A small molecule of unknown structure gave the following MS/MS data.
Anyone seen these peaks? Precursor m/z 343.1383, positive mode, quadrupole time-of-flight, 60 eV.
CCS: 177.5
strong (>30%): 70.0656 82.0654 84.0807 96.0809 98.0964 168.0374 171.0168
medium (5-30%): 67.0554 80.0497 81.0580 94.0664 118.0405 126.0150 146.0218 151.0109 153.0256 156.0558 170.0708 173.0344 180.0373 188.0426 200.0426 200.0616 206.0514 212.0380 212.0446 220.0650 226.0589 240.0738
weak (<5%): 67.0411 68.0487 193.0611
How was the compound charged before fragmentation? [M+H]+. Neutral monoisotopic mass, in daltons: 342.1304. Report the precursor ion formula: C15H18F3N4O2+. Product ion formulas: 171.0168 C7H2F3N2+, 96.0809 C6H10N+, 82.0654 C5H8N+. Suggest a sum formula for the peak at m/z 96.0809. C6H10N+. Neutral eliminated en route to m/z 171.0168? C8H16N2O2. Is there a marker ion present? 84.0807 = tetrahydropyridinium (piperidine type). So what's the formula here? C15H17F3N4O2. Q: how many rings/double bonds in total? 8. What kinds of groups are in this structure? amide; methoxy; aniline nitrogen; nitrile; pyridine; piperidine; trifluoromethyl. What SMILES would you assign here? COCC(=O)N1CCC(Nc2nc(C(F)(F)F)ccc2C#N)CC1.
